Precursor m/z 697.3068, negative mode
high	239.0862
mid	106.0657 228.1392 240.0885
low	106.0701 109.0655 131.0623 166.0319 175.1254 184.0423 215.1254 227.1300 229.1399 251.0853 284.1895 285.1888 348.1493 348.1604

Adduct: [2M-H]-
Formula: C16H23N5O2S
Fragments: 239.0862 C11H15N2O2S-
Smiles: CCc1nc(CNc2ccc(C)c(S(=O)(=O)NC3CC3)c2C)n[nH]1
Instrument: Bruker timsTOF Pro 2
Collision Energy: 60 eV
Ccs: 248.7
